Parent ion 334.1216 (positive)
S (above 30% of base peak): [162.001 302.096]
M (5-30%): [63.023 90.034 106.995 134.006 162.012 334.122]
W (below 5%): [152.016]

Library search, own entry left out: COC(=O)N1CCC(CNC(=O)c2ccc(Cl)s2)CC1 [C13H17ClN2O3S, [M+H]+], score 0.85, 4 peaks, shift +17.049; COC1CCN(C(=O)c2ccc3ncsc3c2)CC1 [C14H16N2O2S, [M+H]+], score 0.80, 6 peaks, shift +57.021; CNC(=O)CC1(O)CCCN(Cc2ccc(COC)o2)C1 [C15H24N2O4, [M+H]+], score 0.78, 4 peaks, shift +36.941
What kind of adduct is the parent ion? [M+H]+
Possible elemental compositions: C16H19N3O3S (-1.2 ppm), C17H12FN7 (+1.5 ppm), C11H22F2NO6P (-2.9 ppm); 34 CHNOPSFCl formulas within 5 ppm
Which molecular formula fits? C16H19N3O3S
Give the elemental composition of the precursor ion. C16H20N3O3S+
Compute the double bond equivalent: 9
Predicted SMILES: COC(=O)N1CCC(CNC(=O)c2ccc3ncsc3c2)CC1
MS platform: Orbitrap ID-X, MSn scans merged into one pseudo-MS2
Collision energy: stepped or merged NCE 15/20/40/60
